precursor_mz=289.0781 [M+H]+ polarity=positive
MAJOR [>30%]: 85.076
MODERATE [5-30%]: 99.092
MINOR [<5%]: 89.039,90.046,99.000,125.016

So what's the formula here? C12H17ClN2O2S
Resolved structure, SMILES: c1(Cl)cc(C)ccc1S(=O)(=O)N1CCNC(C)C1
Name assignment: 1-(2-chloro-4-methylbenzenesulfonyl)-3-methylpiperazine
Instrument: Bruker timsTOF Pro 2
Collision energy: 60 eV
CCS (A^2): 162.6
